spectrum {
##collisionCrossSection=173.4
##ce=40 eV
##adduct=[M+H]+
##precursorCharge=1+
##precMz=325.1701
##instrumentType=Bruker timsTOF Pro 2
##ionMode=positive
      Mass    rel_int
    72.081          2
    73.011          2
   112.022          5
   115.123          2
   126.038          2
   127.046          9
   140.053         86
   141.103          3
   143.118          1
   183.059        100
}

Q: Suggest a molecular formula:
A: C15H24N4O2S
Q: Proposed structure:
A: CCN1CCCN(C(=O)NCC(C)c2ncc(C)s2)CC1=O
